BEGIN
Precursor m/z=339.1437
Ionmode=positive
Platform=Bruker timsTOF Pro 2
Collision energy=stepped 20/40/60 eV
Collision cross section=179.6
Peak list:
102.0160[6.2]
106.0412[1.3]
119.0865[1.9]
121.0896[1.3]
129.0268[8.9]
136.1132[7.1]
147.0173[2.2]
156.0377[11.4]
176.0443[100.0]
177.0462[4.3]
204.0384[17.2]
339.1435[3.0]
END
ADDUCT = [M+H]+
NEUTRAL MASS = 338.1354
PRECURSOR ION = C16H18F3N4O+
FRAGMENTS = 204.0384 C7H5F3N3O+, 176.0443 C6H5F3N3+
FORMULA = C16H17F3N4O
RDBE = 9
GROUPS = amide, benzene ring, pyrimidine, trifluoromethyl
SMILES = Cc1cc(C)c(NC(=O)CNc2nccc(C(F)(F)F)n2)c(C)c1
